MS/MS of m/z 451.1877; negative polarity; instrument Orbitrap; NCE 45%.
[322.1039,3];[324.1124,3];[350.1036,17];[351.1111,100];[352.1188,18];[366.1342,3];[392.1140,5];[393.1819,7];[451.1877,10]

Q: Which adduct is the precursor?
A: [M-H]-
Q: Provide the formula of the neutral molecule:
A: C26H24N6O2
Q: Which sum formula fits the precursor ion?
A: C26H23N6O2-
Q: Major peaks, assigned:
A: 393.1819 C24H21N6-; 352.1188 C21H14N5O-; 350.1036 C21H12N5O-
Q: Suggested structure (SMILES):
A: CC(C)NC(=O)COc1cccc(-c2nc(Nc3ccc4[nH]ncc4c3)c3ccccc3n2)c1
